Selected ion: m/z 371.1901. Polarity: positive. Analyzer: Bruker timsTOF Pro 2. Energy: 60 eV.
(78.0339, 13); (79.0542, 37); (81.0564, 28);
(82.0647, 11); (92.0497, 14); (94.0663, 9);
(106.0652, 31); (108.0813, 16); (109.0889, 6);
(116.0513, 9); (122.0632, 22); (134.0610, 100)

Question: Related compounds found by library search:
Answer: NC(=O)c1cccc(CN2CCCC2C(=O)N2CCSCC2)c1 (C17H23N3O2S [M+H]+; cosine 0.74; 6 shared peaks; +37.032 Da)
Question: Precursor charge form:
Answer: [M+H]+
Question: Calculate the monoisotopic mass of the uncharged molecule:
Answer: 370.1827
Question: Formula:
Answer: C20H26N4OS
Question: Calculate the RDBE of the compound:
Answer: 10
Question: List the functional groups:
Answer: amide, tertiary amine, benzene ring, piperidine, thiazole
Question: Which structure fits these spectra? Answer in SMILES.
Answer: CN(Cc1nccs1)C1CC12CCN(Cc1cccc(C(N)=O)c1)CC2
